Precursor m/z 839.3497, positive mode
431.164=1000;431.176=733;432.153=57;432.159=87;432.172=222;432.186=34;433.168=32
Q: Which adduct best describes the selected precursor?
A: [2M+Na]+
Q: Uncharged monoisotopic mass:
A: 408.1798
Q: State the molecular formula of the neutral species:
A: C22H24N4O4
Q: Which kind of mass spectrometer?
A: Bruker timsTOF Pro 2
Q: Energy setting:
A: 40 eV
Q: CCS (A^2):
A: 276.1
